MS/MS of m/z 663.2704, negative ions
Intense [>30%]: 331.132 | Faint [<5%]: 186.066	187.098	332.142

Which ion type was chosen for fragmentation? [2M-H]-. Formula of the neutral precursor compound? C18H16N6O. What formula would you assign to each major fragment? 331.132 C18H15N6O-. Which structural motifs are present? amide, nitrile, benzene ring, pyridine, piperazine, imidazole. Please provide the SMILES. N#Cc1ccc(N2CCN(C(=O)c3ccc4[nH]cnc4c3)CC2)nc1. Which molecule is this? 6-[4-(1H-1,3-benzodiazole-5-carbonyl)piperazin-1-yl]pyridine-3-carbonitrile. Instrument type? Bruker timsTOF Pro 2. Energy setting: 60 eV. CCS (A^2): 256.6.
